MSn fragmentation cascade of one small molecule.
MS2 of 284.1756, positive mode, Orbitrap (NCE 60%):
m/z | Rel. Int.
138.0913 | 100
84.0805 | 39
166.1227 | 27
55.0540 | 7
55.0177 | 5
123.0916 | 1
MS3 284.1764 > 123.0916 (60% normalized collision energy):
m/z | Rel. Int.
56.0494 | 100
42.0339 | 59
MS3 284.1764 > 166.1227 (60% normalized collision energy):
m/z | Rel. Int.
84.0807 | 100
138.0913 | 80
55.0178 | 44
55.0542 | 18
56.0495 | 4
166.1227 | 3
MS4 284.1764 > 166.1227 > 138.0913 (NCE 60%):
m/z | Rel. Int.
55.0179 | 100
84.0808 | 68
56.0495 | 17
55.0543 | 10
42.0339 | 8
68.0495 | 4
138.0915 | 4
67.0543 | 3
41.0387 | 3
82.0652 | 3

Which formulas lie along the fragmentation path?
C17H22N3O+ -(C7H6N2)-> C10H16NO+ -(C2H4)-> C8H12NO+
{"adduct": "[M+H]+", "formula": "C17H21N3O", "smiles": "O=C(C1CCC1)N1CCCC1Cn1cnc2ccccc21"}
